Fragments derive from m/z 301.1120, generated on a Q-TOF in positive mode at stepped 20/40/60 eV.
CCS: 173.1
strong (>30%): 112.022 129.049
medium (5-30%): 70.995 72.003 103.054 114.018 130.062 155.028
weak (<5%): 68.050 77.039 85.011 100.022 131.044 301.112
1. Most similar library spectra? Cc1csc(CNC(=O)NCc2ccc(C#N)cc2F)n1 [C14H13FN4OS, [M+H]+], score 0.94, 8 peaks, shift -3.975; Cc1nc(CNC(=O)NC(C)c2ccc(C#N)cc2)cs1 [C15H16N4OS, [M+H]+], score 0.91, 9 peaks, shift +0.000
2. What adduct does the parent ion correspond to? [M+H]+
3. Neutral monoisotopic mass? 300.1045
4. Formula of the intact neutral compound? C15H16N4OS
5. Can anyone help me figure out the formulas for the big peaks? 155.028 C6H7N2OS+, 129.049 C5H9N2S+, 112.022 C5H6NS+
6. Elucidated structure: Cc1csc(CNC(=O)NC(C)c2ccc(C#N)cc2)n1
